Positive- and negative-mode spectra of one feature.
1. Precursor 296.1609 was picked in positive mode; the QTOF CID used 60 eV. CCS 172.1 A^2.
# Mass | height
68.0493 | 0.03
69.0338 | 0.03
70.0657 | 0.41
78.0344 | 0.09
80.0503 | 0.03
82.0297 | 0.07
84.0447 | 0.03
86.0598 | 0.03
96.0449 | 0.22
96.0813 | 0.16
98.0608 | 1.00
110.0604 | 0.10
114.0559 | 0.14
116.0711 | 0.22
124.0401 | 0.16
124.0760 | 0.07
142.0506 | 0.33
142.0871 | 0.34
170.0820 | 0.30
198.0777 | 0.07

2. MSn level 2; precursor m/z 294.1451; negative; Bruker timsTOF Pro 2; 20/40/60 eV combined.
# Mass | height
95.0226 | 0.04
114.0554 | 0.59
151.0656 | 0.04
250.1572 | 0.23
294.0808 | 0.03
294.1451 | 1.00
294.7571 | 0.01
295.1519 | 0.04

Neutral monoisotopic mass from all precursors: 295.1536 from 296.1609 as [M+H]+, 295.1524 from 294.1451 as [M-H]-.
FORMULA	C14H21N3O4
FRAGMENTS	from the [M-H]- precursor, 250.1572 C13H20N3O2-; 151.0656 C8H9NO2-; 114.0554 C5H8NO2-
SMILES	CC(C)(C)c1noc(CCC(=O)N2CCC(C(=O)O)C2)n1
